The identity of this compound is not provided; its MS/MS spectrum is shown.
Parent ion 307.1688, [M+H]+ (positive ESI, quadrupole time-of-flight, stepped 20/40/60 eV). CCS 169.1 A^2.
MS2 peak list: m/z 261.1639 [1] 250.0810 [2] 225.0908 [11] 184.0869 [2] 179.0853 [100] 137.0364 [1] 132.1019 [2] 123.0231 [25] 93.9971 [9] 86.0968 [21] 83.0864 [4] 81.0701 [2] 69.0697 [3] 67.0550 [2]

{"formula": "C13H26N2O4S", "groups": "carboxylic acid; sulfonamide", "smiles": "CCC(C)C(NS(=O)(=O)N(C)C1CCCCC1)C(=O)O"}
